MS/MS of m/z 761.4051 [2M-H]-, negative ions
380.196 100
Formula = C22H27N3O3
Instrument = Bruker timsTOF Pro 2
Collision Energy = stepped 20/40/60 eV
Ccs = 281.2
